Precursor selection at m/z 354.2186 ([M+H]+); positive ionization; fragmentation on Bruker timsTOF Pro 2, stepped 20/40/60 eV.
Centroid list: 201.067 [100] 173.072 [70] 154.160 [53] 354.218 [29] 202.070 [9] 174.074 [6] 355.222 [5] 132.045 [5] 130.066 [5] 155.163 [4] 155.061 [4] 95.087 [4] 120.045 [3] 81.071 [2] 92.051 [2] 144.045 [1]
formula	C21H27N3O2
name	2-{3-[2-(cyclopentylmethyl)pyrrolidin-1-yl]-3-oxopropyl}-3,4-dihydroquinazolin-4-one
smiles	O=C(CCc1nc2ccccc2c(=O)[nH]1)N1CCCC1CC1CCCC1
